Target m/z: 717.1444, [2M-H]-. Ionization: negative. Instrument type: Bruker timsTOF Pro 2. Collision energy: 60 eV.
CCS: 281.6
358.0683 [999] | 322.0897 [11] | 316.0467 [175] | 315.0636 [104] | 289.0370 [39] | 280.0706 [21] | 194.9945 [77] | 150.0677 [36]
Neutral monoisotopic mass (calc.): 359.0761. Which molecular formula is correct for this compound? C14H13ClF3N5O. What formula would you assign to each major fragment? 150.0677 C7H8N3O-. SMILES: Nc1nc(O)cc(C2CCN(c3ncc(C(F)(F)F)cc3Cl)C2)n1.
